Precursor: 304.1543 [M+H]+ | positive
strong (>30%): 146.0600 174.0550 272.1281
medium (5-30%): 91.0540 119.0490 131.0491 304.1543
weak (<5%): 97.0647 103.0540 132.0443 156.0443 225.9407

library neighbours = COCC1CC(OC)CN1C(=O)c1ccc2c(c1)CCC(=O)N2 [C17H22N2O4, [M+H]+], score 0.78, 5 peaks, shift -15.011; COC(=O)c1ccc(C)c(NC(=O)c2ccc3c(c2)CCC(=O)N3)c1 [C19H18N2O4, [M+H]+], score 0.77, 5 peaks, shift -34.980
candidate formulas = C17H21NO4 (-0.1 ppm), C9H23ClFN5O3 (-1.1 ppm), C12H24F3NO2S (-3.2 ppm), C14H22FNO5 (-3.9 ppm), C10H18FN7O3 (+5.0 ppm); 14 CHNOPSFCl formulas within 5 ppm
formula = C17H21NO4
smiles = N(C(=O)c1oc2ccccc2c1COC)C1(C)CCOCC1
instrument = Orbitrap ID-X
collision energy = NCE 15/20/60 merged
